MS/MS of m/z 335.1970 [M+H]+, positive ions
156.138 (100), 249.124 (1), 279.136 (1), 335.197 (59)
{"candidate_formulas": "C18H26N2O4 (+1.4 ppm), C11H23F5N6 (-2.1 ppm), C21H25F3 (-3.3 ppm), C16H31FN2S2 (-4.6 ppm); 13 CHNOPSFCl formulas within 5 ppm", "formula": "C18H26N2O4", "fragments": "156.138 C9H18NO+", "smiles": "CC(C)C1CN(C(C)C(=O)NCc2ccc(C(=O)O)cc2)CCO1", "instrument": "Orbitrap ID-X", "collision_energy": "20% (normalized)"}
